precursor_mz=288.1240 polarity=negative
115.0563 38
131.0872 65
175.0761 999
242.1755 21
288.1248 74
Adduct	[M-H]-
Candidate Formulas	C16H19NO4 (-0.5 ppm), C17H20FNS (+4.2 ppm), C14H16FN5O (-9.0 ppm); 22 CHNOPSFCl formulas within 10 ppm
Formula	C16H19NO4
Smiles	Cc1ccccc1C1CC1C(=O)N1CCOCC1C(=O)O
Instrument	Bruker timsTOF Pro 2
Collision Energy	stepped 20/40/60 eV
Ccs	180.9
